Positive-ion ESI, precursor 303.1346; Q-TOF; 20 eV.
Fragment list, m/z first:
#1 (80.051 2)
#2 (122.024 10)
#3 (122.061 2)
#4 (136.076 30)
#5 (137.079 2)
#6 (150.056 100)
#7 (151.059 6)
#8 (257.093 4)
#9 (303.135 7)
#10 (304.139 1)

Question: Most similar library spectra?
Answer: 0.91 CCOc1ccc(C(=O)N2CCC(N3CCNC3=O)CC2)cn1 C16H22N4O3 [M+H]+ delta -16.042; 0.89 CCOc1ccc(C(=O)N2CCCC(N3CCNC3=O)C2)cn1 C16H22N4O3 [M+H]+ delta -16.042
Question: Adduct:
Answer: [M+H]+
Question: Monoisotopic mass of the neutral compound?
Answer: 302.1267
Question: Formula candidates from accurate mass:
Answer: C16H18N2O4 (+2.2 ppm), C9H15FN8O3 (+7.3 ppm), C12H24ClFO5 (-7.6 ppm); 40 CHNOPSFCl formulas within 10 ppm
Question: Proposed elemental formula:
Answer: C16H18N2O4
Question: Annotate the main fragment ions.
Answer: 257.093 C14H13N2O3+; 150.056 C8H8NO2+; 136.076 C8H10NO+; 122.024 C6H4NO2+
Question: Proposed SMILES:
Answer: CCOc1cccc(COC(=O)c2cccnc2OCC)n1
